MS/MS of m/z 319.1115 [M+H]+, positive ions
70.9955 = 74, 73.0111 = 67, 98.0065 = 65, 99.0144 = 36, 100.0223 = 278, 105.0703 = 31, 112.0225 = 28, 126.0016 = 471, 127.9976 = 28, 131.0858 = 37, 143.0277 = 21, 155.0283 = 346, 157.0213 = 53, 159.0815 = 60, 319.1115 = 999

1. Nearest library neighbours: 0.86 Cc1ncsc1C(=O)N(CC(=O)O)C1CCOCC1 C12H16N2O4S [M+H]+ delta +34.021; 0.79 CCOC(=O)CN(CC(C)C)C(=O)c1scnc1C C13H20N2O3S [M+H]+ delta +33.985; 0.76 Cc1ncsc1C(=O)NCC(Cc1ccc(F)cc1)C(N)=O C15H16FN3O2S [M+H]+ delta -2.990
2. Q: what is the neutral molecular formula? C16H18N2O3S
3. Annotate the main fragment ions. 159.0815 C11H11O+, 155.0283 C6H7N2OS+, 131.0858 C10H11+, 126.0016 C5H4NOS+, 105.0703 C8H9+, 100.0223 C4H6NS+, 99.0144 C4H5NS+, 98.0065 C4H4NS+
4. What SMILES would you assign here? Cc1ccc(CC(CNC(=O)c2scnc2C)C(=O)O)cc1
5. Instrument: Bruker timsTOF Pro 2
6. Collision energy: stepped 20/40/60 eV
7. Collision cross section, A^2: 170.7
